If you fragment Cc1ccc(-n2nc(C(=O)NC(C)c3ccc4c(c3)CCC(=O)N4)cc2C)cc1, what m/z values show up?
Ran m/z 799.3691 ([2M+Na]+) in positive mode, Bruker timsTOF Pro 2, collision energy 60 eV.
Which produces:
# abundant, > 30 %
411.180 [C23H24N4NaO2+]
# less abundant, 5–30 %
196.074 [C11H11NNaO+] / 238.096 [C12H13N3NaO+]
CCS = 287.8
